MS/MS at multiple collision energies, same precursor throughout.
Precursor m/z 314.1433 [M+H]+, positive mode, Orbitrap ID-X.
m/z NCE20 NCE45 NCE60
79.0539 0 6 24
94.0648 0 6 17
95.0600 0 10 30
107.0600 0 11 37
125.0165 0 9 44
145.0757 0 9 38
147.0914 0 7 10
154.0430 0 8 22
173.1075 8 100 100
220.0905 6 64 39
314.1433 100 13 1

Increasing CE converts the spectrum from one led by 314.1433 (C16H20N5S+) to one led by 173.1075 (C11H13N2+).
Formula: C16H19N5S
Smiles: c1ccc(N2CC3CCN(c4nnc(C5CC5)s4)C3C2)nc1
